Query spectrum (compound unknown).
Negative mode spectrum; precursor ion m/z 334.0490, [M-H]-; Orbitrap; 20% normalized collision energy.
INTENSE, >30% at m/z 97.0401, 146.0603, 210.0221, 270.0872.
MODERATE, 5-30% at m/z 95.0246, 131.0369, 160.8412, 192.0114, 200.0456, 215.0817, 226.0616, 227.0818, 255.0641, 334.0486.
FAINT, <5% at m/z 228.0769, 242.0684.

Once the [M-H]- adduct is accounted for, M = 334.0490 + 1.0073 = 335.0563 Da.
Note: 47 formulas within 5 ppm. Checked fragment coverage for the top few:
C9H14ClN7O3S -1.4 ppm, 91%
C12H15F2N3O2S2 -3.3 ppm, 90%
C14H13N3O5S -3.9 ppm, 97%
C14H13N3O5S explains the most fragment signal, so it is taken as the formula (-3.9 ppm, 10 rings plus double bonds).
Main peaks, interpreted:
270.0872 C14H12N3O3-, loss of sulfur dioxide (O2S)
210.0221 C9H8NO3S-, loss of C5H4N2O2
192.0114 C9H6NO2S-, loss of C5H6N2O3
146.0603 C9H8NO-, loss of C5H4N2O4S
131.0369 C8H5NO-, loss of C6H7N2O4S
97.0401 C4H5N2O-, loss of C10H7NO4S
95.0246 C4H3N2O-, loss of C10H9NO4S
Suggested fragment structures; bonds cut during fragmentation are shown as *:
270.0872 *c1ccccc1C(O)=C(C(=O)Nc1cc(C)on1)N(*)C
210.0221 *C1=C(O)c2ccccc2S(=O)(=O)N1C
192.0114 *C1=C(*)N(C)S(=O)(=O)c2ccccc21
97.0401 *Nc1cc(C)on1
The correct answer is isoxicam, C14H13N3O5S, SMILES Cc1cc(NC(=O)C2=C(O)c3ccccc3S(=O)(=O)N2C)no1.
